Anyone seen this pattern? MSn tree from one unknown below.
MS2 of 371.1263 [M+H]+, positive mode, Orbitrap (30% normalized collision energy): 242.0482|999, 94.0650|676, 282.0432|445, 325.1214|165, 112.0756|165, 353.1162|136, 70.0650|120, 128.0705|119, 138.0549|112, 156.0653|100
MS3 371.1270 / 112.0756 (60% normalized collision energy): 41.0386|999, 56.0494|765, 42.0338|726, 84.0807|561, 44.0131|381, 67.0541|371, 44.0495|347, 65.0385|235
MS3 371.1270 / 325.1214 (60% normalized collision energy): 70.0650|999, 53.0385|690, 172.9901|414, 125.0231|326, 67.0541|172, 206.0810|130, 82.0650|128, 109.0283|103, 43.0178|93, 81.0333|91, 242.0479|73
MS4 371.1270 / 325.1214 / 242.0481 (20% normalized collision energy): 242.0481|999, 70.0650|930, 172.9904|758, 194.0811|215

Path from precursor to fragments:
C16H23N2O6S+, minus C10H13NO5S gives C6H10NO+
C16H23N2O6S+, minus CH2O2 gives C15H21N2O4S+, minus C5H9N gives C10H12NO4S+
formula: C16H22N2O6S
smiles: C1C(C(=O)O)CCCN1C(=O)c1cc(S(=O)(=O)N2CCCC2)c(C)o1
